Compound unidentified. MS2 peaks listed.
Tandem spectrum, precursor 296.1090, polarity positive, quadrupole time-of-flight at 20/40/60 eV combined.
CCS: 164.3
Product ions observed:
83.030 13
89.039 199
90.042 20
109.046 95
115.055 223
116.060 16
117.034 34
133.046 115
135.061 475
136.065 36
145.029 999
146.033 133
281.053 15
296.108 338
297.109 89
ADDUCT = [M+H-H2O]+
NEUTRAL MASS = 313.1114
PRECURSOR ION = C18H15FNO2+
FRAGMENTS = 145.029 C9H5O2+, 135.061 C9H8F+, 133.046 C9H6F+, 117.034 C8H5O+, 109.046 C7H6F+
FORMULA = C18H16FNO3
GROUPS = amide; alcohol; benzene ring; furan; aryl fluoride
SMILES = O=C(NCC(CO)c1ccc(F)cc1)c1coc2ccccc12
